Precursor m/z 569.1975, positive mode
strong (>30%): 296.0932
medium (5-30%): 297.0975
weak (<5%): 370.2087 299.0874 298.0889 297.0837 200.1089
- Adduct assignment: [2M+Na]+
- Identify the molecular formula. C12H19NO4S
- Assign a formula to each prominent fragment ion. 296.0932 C12H19NNaO4S+
- Degrees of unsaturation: 4
- Substructures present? methoxy, sulfonamide, benzene ring
- Please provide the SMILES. CCN(CC)S(=O)(=O)c1ccc(OC)c(OC)c1
- Name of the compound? N,N-diethyl-3,4-dimethoxybenzene-1-sulfonamide
- MS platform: Bruker timsTOF Pro 2
- Collision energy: 40 eV
- Collision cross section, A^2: 237.2
